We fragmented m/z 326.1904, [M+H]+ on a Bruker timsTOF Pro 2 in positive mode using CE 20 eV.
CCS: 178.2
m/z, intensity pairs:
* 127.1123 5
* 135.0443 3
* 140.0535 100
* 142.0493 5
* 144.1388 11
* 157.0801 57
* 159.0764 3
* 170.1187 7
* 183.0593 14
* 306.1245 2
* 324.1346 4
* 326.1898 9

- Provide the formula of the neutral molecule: C16H27N3O2S
- What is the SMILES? CCc1nc(C(C)NC(=O)NC(C)CCC2CCCO2)cs1
